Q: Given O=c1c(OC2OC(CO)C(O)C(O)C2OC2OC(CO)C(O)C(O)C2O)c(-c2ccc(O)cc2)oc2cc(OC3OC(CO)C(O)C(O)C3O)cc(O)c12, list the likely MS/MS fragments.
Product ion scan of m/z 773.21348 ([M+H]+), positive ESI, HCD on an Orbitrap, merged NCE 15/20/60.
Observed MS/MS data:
69.03310 3 C4H5O+
85.02799 7 C4H5O2+
97.02799 3 C5H5O2+
127.03859 2 C6H7O3+
145.04911 5 C6H9O4+
153.01781 3 C7H5O4+
287.05489 100 C15H11O6+
449.10737 64 C21H21O11+
611.16024 3 C27H31O16+
